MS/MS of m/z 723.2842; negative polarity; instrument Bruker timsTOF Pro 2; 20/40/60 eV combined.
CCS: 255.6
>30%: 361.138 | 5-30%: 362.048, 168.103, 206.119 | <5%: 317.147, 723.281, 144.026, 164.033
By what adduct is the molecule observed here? [2M-H]-. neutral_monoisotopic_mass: 362.1453. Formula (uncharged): C16H21F3N2O4. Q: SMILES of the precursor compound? O=C(O)C1CC2CCCCC2N1C(=O)C1CC(=O)N(CC(F)(F)F)C1.
